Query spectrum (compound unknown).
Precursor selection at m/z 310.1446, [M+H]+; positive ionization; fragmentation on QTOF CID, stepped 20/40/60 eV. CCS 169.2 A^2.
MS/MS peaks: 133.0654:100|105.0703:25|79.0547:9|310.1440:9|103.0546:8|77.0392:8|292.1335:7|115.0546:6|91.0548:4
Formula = C19H19NO3
Name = 2-(2-ethylbenzoyl)-1,2,3,4-tetrahydroisoquinoline-8-carboxylic acid
Smiles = CCc1ccccc1C(=O)N1CCc2cccc(C(=O)O)c2C1
